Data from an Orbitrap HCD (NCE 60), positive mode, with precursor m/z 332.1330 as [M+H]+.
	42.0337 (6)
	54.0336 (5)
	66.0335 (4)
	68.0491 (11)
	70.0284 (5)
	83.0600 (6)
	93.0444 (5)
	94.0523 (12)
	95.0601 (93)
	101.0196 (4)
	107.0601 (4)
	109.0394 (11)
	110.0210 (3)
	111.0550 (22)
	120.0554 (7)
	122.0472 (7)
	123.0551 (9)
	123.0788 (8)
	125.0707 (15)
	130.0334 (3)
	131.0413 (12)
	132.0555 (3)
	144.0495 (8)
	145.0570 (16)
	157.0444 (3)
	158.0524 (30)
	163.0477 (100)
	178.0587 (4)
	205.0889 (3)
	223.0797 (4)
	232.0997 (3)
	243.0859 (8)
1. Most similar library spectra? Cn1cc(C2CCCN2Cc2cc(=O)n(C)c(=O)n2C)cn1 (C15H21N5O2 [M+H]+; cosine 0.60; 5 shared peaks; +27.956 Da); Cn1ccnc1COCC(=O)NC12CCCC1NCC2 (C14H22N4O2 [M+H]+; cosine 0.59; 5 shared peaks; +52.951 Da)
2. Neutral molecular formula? C13H16F3N5O2
3. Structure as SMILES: COC(C(=O)NCc1cc(C(F)(F)F)nn1C)c1cnn(C)c1
